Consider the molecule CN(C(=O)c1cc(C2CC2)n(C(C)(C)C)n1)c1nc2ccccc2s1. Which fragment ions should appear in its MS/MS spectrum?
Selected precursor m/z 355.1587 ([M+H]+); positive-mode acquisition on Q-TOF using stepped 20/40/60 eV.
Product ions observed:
STRONG: 135.0560 / 165.0488 / 299.0964 | MEDIUM: 191.1184 / 355.1596 / 77.0387 / 148.0873 | WEAK: 150.0251 / 167.0456
